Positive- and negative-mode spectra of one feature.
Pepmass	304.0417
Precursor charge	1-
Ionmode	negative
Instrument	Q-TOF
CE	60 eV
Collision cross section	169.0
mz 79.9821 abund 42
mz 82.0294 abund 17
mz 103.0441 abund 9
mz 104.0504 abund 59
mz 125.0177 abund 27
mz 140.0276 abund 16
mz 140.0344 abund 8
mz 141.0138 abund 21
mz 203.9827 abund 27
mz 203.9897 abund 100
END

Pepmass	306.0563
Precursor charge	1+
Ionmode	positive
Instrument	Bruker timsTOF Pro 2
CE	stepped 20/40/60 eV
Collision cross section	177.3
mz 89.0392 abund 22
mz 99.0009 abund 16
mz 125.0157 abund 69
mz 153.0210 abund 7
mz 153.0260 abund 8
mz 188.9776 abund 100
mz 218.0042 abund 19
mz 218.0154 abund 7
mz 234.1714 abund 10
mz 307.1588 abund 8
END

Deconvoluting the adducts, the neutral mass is 305.0490 from 304.0417 as [M-H]-, 305.0490 from 306.0563 as [M+H]+.
- Assigned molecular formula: C12H16ClNO4S
- Which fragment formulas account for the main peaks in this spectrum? from the [M+H]+ precursor, 218.0042 C8H9ClNO2S+; 188.9776 C7H6ClO2S+; 153.0260 C7H7NOS+; 125.0157 C7H6Cl+; 89.0392 C7H5+
- Structure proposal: Cc1ccc(S(=O)(=O)NCC2(CO)COC2)cc1Cl
